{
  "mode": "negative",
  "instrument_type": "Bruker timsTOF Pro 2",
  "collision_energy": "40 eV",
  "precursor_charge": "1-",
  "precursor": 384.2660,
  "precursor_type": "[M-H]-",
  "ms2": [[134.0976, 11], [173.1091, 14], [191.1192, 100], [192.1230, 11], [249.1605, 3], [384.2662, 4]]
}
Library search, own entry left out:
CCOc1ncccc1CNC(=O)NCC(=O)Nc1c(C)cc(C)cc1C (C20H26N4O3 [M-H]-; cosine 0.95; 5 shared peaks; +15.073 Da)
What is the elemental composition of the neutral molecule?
C23H35N3O2
Note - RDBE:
8
Deduced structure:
Cc1cc(C)c(NC(=O)CNC(=O)CN2CCC3(CCCCCC3)C2)c(C)c1
